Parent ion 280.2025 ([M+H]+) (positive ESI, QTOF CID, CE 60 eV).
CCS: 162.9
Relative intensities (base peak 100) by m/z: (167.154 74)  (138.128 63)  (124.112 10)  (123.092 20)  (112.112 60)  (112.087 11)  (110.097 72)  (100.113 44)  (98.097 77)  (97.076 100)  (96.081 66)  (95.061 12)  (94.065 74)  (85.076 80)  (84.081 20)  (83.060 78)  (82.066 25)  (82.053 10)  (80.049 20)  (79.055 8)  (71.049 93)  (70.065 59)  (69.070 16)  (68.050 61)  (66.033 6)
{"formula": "C15H25N3O2", "groups": "tertiary amine; piperidine", "smiles": "CC1CCN(CCCc2noc(C3CCCO3)n2)CC1", "name": "4-methyl-1-{3-[5-(oxolan-2-yl)-1,2,4-oxadiazol-3-yl]propyl}piperidine"}
